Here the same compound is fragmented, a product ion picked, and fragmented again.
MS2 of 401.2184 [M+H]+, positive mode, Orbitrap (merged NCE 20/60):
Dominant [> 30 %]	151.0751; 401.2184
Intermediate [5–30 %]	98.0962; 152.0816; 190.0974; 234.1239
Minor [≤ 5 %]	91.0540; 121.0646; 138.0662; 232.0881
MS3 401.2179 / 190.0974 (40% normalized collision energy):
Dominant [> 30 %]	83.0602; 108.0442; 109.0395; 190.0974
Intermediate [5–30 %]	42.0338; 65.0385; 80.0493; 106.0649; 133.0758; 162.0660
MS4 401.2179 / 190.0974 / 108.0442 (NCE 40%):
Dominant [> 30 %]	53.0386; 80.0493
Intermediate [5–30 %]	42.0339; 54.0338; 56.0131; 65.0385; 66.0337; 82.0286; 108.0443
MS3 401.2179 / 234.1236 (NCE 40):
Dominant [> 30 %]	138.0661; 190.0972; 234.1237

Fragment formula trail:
C21H29N4O4+, minus C11H17NO3 gives C10H12N3O+
C21H29N4O4+, minus C9H13NO2 gives C12H16N3O2+
{"formula": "C21H28N4O4", "smiles": "COc1cc(CNC(=O)CC2CCN(c3ccnc(OC)n3)CC2)cc(OC)c1", "name": "N-[(3,5-DIMETHOXYPHENYL)METHYL]-2-[1-(2-METHOXYPYRIMIDIN-4-YL)PIPERIDIN-4-YL]ACETAMIDE"}
